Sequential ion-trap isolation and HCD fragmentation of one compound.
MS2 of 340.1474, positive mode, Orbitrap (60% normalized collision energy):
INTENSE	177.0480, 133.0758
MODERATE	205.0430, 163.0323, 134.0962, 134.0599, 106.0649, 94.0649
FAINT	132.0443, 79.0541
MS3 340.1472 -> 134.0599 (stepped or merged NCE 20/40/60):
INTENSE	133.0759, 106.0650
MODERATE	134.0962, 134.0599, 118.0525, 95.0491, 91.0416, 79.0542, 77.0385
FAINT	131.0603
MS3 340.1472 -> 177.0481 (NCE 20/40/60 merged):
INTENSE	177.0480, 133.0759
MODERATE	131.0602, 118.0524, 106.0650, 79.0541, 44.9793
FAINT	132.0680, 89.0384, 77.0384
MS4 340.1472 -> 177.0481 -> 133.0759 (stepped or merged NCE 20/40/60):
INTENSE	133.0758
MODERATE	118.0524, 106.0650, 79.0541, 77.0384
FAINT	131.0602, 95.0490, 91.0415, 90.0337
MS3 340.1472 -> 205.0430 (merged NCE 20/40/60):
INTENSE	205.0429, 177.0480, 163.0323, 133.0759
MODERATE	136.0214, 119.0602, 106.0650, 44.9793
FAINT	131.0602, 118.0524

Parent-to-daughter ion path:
C19H22N3OS+ -(C11H14N2S)-> C8H8NO+
C19H22N3OS+ -(C10H13NO)-> C9H9N2S+ -(CS)-> C8H9N2+
C19H22N3OS+ -(C9H13N)-> C10H9N2OS+
{"adduct": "[M+H]+", "formula": "C19H21N3OS", "smiles": "Cc1cccc2[nH]c(SCC(=O)N(c3ccccc3)C(C)C)nc12"}
